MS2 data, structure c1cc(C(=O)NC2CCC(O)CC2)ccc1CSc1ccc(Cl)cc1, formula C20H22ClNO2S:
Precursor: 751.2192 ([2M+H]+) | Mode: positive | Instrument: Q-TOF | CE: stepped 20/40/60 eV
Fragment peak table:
    376.114;1.00 = C20H23ClNO2S+
    278.040;0.27 = C14H13ClNOS+
    134.061;0.03 = C8H8NO+
